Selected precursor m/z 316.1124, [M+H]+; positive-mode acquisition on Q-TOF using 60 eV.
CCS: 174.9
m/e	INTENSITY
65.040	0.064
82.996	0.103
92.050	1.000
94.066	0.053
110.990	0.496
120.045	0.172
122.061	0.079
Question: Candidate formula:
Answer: C16H17N3O2S
Question: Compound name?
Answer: 1-(2-methylpyridine-3-carbonyl)-4-(thiophene-3-carbonyl)piperazine
Question: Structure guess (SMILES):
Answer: Cc1ncccc1C(=O)N1CCN(C(=O)c2ccsc2)CC1
